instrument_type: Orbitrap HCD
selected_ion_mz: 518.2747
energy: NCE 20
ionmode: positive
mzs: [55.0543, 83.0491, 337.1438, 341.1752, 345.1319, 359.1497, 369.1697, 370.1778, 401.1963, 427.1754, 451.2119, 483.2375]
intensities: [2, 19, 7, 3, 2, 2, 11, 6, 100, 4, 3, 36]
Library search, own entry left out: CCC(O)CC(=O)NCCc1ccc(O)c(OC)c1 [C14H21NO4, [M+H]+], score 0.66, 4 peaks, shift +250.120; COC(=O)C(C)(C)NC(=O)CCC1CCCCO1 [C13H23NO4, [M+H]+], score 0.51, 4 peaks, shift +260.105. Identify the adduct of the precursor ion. [M+NH4]+. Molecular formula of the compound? C28H36O8. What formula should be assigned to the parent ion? C28H40NO8+. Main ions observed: 483.2375 C28H35O7+, 451.2119 C27H31O6+, 427.1754 C24H27O7+, 401.1963 C23H29O6+, 369.1697 C22H25O5+, 337.1438 C21H21O4+, 83.0491 C5H7O+. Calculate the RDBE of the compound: 11. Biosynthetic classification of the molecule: Shikimates and Phenylpropanoids / Lignans / Dibenzocyclooctadienes lignans. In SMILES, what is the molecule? CC=C(C)C(=O)Oc1c(OC)c(OC)cc2c1-c1c(cc(OC)c(OC)c1OC)CC(C)(O)C(C)C2. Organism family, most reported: Schisandraceae.
